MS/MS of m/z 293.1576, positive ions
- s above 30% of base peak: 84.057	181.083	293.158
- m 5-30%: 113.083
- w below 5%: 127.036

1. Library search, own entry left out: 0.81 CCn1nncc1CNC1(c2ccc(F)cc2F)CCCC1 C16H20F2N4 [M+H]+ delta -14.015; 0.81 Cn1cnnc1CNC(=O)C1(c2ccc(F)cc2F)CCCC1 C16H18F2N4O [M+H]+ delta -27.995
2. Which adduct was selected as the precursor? [M+H]+
3. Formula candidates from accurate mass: C15H18F2N4 (+1.3 ppm), C17H24O2S (+2.1 ppm), C14H22F2O4 (+5.8 ppm), C13H24O7 (-6.4 ppm), C14H28O2S2 (-9.4 ppm); 17 CHNOPSFCl formulas within 10 ppm
4. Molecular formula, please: C15H18F2N4
5. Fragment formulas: 181.083 C11H11F2+, 127.036 C7H5F2+, 113.083 C4H9N4+, 84.057 C3H6N3+
6. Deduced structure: Cn1nncc1CNC1(c2ccc(F)cc2F)CCCC1
7. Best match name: 1-(2,4-difluorophenyl)-N-[(1-methyl-1H-1,2,3-triazol-5-yl)methyl]cyclopentan-1-amine
8. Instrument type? Bruker timsTOF Pro 2
9. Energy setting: 20 eV
10. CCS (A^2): 163.6
